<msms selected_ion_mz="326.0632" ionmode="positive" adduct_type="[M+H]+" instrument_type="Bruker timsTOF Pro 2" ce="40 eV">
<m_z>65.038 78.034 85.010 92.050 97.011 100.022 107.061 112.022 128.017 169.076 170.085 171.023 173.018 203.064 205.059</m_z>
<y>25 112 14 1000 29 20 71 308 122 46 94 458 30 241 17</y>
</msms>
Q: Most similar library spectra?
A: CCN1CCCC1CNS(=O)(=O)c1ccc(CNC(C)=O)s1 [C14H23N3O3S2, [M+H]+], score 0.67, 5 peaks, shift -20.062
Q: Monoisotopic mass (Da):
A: 325.0555
Q: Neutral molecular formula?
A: C13H15N3O3S2
Q: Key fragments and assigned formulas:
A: 171.023 C6H7N2O2S+, 112.022 C5H6NS+, 92.050 C6H6N+
Q: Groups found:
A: amide; sulfonamide; pyridine; thiophene
Q: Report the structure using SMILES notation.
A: O=S(=O)(NCc1ccccn1)c1ccc(CNC(C)=O)s1
